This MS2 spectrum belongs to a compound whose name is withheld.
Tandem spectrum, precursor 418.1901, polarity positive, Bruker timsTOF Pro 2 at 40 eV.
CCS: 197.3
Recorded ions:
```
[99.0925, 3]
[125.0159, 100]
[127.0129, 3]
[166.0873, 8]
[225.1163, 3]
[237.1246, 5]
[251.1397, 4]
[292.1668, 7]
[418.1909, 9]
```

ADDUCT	[M+H]+
NEUTRAL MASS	417.1819
PRECURSOR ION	C22H29ClN3O3+
FRAGMENTS	251.1397 C13H19N2O3+, 225.1163 C12H18ClN2+, 166.0873 C9H12NO2+, 125.0159 C7H6Cl+
DIAGNOSTIC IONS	125.0159 = chlorobenzyl
FORMULA	C22H28ClN3O3
RDBE	10
GROUPS	amide, imide, tertiary amine, benzene ring, aryl chloride
SMILES	O=C(CN1C(=O)C2CCCCC2C1=O)N1CCCN(Cc2ccc(Cl)cc2)CC1
NAME	2-(2-{4-[(4-chlorophenyl)methyl]-1,4-diazepan-1-yl}-2-oxoethyl)-octahydro-1H-isoindole-1,3-dione
